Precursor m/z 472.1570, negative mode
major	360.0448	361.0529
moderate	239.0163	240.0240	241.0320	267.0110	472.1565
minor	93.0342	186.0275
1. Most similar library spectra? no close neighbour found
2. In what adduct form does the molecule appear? [M-H]-
3. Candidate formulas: C13H25F6N7O3S (-0.2 ppm), C28H24FNO5 (+0.9 ppm), C28H27NO4S (-3.8 ppm), C16H32F4NO6PS (+3.9 ppm), C17H32NO12P (-4.1 ppm); 127 CHNOPSFCl formulas within 5 ppm
4. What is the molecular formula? C28H27NO4S
5. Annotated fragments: 361.0529 C21H13O4S-, 267.0110 C15H7O3S-, 241.0320 C14H9O2S-, 240.0240 C14H8O2S-, 239.0163 C14H7O2S-
6. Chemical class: Carbonyl compounds
7. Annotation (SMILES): O=C(c1ccc(OCCN2CCCCC2)cc1)c1c(-c2ccc(O)cc2)sc2cc(O)ccc12
8. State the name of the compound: raloxifene
9. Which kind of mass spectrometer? Orbitrap ID-X
10. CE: NCE 45%
